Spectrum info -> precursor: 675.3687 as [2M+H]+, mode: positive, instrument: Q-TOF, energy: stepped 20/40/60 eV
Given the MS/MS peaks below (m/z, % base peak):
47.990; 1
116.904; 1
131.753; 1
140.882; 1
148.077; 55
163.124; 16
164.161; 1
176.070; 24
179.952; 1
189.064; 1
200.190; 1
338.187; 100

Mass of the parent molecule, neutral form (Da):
337.1790
PRECURSOR_FORMULA:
C40H47N6O4+
Q: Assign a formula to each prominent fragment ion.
338.187 C20H24N3O2+; 176.070 C10H10NO2+; 163.124 C10H15N2+; 148.077 C9H10NO+
Interpret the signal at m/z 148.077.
C9H10NO+
So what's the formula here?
C20H23N3O2
DBE:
11
Contained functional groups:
amide, secondary amine, benzene ring, pyridine, piperidine
Which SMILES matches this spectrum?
O=C(C1NCCOc2ccccc21)N1CCC(c2ccncc2)CC1
